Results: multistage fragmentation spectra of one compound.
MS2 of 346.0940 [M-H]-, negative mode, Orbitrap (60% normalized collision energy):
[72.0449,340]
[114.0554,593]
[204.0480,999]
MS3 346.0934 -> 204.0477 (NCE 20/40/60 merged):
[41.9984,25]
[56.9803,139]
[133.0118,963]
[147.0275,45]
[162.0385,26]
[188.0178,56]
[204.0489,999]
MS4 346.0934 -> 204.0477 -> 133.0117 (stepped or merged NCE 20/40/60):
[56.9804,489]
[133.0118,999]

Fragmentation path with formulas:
C18H20NO2S2- -(C7H10OS)-> C11H10NOS- -(C3H5NO)-> C8H5S-
FORMULA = C18H21NO2S2
SMILES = O=C(CSCc1ccccc1)NCC1(O)CCCc2sccc21
